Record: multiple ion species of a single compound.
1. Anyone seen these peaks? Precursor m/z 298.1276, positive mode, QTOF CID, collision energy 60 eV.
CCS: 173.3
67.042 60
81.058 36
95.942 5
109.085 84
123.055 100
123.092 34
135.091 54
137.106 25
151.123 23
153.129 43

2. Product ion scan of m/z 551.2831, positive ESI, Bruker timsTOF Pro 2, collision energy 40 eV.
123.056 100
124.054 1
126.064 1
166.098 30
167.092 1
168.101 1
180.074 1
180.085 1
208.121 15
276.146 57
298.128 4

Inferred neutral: 275.1384 from 298.1276 as [M+Na]+, 275.1379 from 551.2831 as [2M+H]+
Formula: C13H17N5O2
Fragments: from the [2M+H]+ precursor, 276.146 C13H18N5O2+; 208.121 C9H14N5O+; 166.098 C8H12N3O+; 123.056 C6H7N2O+
Smiles: Cc1cn(C)nc1C(=O)N(C)Cc1noc(C2CC2)n1
Name: N-[(5-cyclopropyl-1,2,4-oxadiazol-3-yl)methyl]-N,1,4-trimethyl-1H-pyrazole-3-carboxamide
